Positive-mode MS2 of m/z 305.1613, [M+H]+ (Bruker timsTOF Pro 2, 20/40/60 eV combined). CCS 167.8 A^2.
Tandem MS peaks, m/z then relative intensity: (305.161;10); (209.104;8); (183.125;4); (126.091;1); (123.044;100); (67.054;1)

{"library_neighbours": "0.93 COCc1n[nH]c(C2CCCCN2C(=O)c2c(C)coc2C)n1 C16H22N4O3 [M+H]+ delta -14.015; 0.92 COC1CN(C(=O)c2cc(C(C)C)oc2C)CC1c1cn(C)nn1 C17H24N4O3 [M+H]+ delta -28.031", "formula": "C15H20N4O3", "fragments": "209.104 C9H13N4O2+, 183.125 C8H15N4O+, 123.044 C7H7O2+", "smiles": "COC1CN(C(=O)c2c(C)coc2C)CC1c1cn(C)nn1"}
